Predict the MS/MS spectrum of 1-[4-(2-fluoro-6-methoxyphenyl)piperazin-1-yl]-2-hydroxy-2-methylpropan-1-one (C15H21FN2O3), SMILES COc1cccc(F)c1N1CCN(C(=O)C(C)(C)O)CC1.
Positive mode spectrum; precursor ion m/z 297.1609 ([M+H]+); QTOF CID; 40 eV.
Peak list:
**large** 138.036 [C7H5FNO+] 168.083 [C9H11FNO+] 211.125 [C11H16FN2O+]
**medium** 92.050 [C6H6N+] 108.045 [C6H6NO+] 110.061 [C6H8NO+] 136.040 [C7H6NO2+] 139.044 [C7H6FNO+] 152.051 [C8H7FNO+] 154.067 [C8H9FNO+] 160.113 180.083 [C10H11FNO+] 181.079 [C9H10FN2O+] 208.101 [C11H13FN2O+] 209.109 [C11H14FN2O+] 251.156 [C14H20FN2O+]
**small** 133.102 149.051 165.066
